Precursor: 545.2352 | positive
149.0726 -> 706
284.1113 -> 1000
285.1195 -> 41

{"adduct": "[2M+Na]+", "formula": "C12H15N5O2", "fragments": "284.1113 C12H15N5NaO2+; 149.0726 C8H9N2O+", "rdbe": "8", "groups": "amide; pyrazole", "name": "N-[1-(1,2,4-oxadiazol-3-yl)ethyl]-4,5,6,7-tetrahydro-2H-indazole-3-carboxamide", "smiles": "CC(NC(=O)c1[nH]nc2c1CCCC2)c1ncon1", "instrument": "Bruker timsTOF Pro 2", "collision_energy": "60 eV", "ccs": "231.0"}
